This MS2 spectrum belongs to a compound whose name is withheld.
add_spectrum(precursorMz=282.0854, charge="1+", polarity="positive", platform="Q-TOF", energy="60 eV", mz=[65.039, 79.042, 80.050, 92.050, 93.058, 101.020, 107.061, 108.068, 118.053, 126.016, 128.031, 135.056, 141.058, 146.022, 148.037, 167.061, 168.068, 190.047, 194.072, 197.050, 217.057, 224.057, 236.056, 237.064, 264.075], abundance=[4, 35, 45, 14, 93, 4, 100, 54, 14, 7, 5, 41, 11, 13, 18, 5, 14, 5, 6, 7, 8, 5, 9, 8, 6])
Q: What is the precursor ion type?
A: [M+H]+
Q: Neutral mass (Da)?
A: 281.0776
Q: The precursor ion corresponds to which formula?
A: C13H11F3N3O+
Q: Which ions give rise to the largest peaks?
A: 135.056 C7H7N2O+; 108.068 C6H8N2+; 107.061 C6H7N2+; 93.058 C6H7N+; 80.050 C5H6N+
Q: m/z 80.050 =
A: C5H6N+
Q: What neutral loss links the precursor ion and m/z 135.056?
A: C6H4F3N
Q: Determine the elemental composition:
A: C13H10F3N3O
Q: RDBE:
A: 9
Q: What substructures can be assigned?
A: amide; pyridine; trifluoromethyl
Q: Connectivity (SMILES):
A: O=C(NCc1ccncc1)c1ccc(C(F)(F)F)cn1
